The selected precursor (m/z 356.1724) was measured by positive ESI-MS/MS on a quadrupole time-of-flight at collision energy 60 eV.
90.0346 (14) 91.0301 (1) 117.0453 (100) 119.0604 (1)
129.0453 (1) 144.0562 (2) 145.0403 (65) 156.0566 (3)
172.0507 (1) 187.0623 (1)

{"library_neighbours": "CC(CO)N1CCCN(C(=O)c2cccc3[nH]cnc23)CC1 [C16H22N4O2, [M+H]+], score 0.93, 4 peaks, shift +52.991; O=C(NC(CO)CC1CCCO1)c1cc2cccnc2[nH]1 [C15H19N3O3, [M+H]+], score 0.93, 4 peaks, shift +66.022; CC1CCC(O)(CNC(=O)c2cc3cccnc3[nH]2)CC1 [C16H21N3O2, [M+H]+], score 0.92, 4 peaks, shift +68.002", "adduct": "[M+H]+", "formula": "C18H21N5O3", "smiles": "CCCCc1nc(NC(=O)c2ccc3nccn3c2)c(C(=O)OCC)[nH]1"}
